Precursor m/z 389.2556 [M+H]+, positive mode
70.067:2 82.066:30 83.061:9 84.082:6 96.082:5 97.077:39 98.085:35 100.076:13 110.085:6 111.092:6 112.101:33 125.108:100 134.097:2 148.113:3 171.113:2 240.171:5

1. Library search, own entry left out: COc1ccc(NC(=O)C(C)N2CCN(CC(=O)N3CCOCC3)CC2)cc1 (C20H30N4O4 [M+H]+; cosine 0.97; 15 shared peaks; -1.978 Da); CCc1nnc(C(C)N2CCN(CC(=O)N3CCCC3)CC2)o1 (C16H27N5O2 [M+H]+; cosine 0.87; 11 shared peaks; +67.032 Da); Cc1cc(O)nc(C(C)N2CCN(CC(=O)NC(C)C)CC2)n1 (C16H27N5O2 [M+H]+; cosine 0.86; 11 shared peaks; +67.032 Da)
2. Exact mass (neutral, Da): 388.2474
3. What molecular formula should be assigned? C21H32N4O3
4. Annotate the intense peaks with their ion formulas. 125.108 C7H13N2+, 98.085 C5H10N2+, 97.077 C5H9N2+
5. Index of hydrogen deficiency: 8
6. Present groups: amide; tertiary amine; benzene ring; piperazine; morpholine
7. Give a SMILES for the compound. Cc1ccc(C)c(NC(=O)C(C)N2CCN(CC(=O)N3CCOCC3)CC2)c1
8. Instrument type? Bruker timsTOF Pro 2
9. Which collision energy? 60 eV
10. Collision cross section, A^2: 202.8
